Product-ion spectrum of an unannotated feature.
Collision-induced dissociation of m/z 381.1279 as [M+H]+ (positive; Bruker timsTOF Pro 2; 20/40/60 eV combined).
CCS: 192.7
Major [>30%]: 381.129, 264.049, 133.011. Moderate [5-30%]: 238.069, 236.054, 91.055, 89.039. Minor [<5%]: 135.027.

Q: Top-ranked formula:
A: C21H20N2O3S
Q: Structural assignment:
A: O=C(NCC1COCCO1)c1sc(-c2ccccc2)nc1-c1ccccc1
Q: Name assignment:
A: N-[(1,4-dioxan-2-yl)methyl]-2,4-diphenyl-1,3-thiazole-5-carboxamide
